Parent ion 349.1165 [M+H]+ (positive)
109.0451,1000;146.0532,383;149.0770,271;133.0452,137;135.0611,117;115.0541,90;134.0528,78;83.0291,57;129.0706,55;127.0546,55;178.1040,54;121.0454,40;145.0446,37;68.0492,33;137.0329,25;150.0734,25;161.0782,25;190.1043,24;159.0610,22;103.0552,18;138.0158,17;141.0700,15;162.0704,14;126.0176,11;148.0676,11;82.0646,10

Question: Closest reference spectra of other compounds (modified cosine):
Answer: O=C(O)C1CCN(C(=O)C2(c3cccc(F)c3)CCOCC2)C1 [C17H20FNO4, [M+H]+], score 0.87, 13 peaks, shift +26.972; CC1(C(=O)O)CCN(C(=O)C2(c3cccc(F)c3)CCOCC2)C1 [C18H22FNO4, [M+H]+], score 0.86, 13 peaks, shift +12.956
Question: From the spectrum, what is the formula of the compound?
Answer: C15H16F4N2O3
Question: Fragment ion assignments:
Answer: 134.0528 C9H7F+, 133.0452 C9H6F+, 127.0546 C10H7+, 115.0541 C9H7+, 109.0451 C7H6F+
Question: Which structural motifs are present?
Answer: amide; alcohol; benzene ring; piperidine; trifluoromethyl; aryl fluoride
Question: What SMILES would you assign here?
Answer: FC(F)(F)C(=O)NC1CN(C(=O)CO)CCC1c1ccc(F)cc1
Question: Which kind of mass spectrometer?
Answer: Bruker timsTOF Pro 2
Question: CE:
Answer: 60 eV
Question: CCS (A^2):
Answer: 175.2
